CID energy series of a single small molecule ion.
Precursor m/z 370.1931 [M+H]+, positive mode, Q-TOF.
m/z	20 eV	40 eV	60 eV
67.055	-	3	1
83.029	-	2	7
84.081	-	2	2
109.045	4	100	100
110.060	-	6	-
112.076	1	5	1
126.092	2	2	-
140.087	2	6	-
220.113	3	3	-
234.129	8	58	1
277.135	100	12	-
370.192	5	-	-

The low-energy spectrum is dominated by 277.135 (C15H18FN2O2+), the high-energy spectrum by 109.045 (C7H6F+).
FORMULA	C21H24FN3O2
SMILES	CN(Cc1cccc(F)c1)C(=O)C1CCN(C(=O)Nc2ccccc2)CC1
NAME	N4-[(3-fluorophenyl)methyl]-N4-methyl-N1-phenylpiperidine-1,4-dicarboxamide
